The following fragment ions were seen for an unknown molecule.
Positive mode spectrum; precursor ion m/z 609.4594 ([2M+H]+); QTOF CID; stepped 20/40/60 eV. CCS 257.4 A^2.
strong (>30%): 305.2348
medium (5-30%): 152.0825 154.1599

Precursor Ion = C34H57N8O2+
Formula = C17H28N4O
Name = 2-cyclohexyl-N-(1,3,5-trimethyl-1H-pyrazol-4-yl)pyrrolidine-1-carboxamide
Smiles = Cc1nn(C)c(C)c1NC(=O)N1CCCC1C1CCCCC1
